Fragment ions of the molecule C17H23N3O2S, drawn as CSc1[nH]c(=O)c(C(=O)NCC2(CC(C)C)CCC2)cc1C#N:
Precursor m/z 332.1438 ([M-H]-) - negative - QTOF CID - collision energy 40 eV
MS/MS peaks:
332.1435 19 C17H22N3O2S-
304.1124 60 C15H18N3O2S-
286.1557 49 C16H20N3O2-
277.1016 3 C14H17N2O2S-
261.0573 6 C12H11N3O2S-
258.1244 100 C14H16N3O2-
247.0416 3 C11H9N3O2S-
246.0336 7 C11H8N3O2S-
215.0698 13
206.0027 7 C8H4N3O2S-
190.9916 3 C8H3N2O2S-
165.0123 4 C7H5N2OS-
162.9970 3 C7H3N2OS-
149.9891 2 C6H2N2OS-
138.0019 3 C6H4NOS-
119.0247 48 C6H3N2O-
